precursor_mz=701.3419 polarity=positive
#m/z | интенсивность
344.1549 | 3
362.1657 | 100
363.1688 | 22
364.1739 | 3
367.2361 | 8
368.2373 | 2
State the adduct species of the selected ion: [2M+Na]+. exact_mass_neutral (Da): 339.1758. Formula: C17H23F2N3O2. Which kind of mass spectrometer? Bruker timsTOF Pro 2. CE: stepped 20/40/60 eV. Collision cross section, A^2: 265.2.
